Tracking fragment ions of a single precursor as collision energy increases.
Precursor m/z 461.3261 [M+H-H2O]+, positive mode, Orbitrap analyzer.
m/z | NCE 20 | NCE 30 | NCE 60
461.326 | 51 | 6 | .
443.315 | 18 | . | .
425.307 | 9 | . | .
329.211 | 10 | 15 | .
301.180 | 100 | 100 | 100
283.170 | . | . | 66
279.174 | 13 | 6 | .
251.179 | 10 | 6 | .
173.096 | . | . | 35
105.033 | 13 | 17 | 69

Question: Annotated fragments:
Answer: 443.315 C28H43O4+, 329.211 C21H29O3+, 301.180 C19H25O3+, 283.170 C19H23O2+, 173.096 C12H13O+, 105.033 C7H5O+
Question: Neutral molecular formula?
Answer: C28H46O6
Question: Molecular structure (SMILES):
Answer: CC(C)C(C)CC(O)C(C)(O)C1CCC2(O)C3=CC(=O)C4CC(O)C(O)CC4(C)C3CCC12C
